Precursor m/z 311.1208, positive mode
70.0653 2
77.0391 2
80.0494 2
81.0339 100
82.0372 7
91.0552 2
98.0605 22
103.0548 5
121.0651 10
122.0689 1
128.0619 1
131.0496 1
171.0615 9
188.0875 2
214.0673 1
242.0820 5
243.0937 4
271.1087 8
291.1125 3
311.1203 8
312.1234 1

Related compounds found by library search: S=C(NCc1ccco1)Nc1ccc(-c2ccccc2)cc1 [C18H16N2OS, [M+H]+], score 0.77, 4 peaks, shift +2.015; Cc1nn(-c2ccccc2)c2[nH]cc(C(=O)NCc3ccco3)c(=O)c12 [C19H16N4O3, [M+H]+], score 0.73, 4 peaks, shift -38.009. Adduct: [M+H]+. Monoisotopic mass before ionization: 310.1129. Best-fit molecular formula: C15H16F2N2O3. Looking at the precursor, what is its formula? C15H17F2N2O3+. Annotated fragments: 271.1087 C15H15N2O3+; 171.0615 C9H9F2O+; 121.0651 C8H9O+; 98.0605 C5H8NO+; 81.0339 C5H5O+. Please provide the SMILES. O=C(NCCc1ccc(OC(F)F)cc1)NCc1ccco1. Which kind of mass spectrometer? Bruker timsTOF Pro 2. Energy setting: 20/40/60 eV combined. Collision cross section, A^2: 162.0.
